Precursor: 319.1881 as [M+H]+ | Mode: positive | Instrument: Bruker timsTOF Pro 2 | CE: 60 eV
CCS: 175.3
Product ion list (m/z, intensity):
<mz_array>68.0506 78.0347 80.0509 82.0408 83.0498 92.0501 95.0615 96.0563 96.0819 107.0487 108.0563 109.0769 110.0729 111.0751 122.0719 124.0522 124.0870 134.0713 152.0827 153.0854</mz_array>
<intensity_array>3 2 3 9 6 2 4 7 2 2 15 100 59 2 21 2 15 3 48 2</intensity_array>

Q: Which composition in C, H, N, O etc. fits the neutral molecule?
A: C15H22N6O2
Q: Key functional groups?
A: amide, pyrazole
Q: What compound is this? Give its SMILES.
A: Cc1n[nH]c(C)c1CC(=O)N(C)CC1OCCC1c1ncn[nH]1
